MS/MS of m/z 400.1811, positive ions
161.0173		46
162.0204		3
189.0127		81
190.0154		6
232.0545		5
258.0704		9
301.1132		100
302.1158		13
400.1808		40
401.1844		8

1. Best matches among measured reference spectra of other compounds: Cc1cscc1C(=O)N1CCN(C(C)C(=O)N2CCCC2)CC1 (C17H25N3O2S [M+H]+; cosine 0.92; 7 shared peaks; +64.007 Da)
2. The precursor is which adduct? [M+H]+
3. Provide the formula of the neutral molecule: C20H25N5O2S
4. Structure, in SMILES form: CC(C(=O)N1CCCC1)N1CCN(C(=O)c2cnc(-c3ccccn3)s2)CC1
5. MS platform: Bruker timsTOF Pro 2
6. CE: stepped 20/40/60 eV
7. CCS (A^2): 206.0
